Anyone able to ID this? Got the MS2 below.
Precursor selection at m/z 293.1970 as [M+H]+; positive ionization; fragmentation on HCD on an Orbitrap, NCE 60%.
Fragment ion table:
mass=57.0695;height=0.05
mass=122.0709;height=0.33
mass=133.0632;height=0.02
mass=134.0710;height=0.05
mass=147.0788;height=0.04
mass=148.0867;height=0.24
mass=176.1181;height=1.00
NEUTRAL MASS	292.1899
FRAGMENTS	176.1181 C10H14N3+, 148.0867 C8H10N3+, 122.0709 C6H8N3+
FORMULA	C15H24N4O2
GROUPS	aniline nitrogen, carbamate, pyridine, piperidine
SMILES	c1cnc(N2CCCC(NC(=O)OC(C)(C)C)C2)c(N)c1
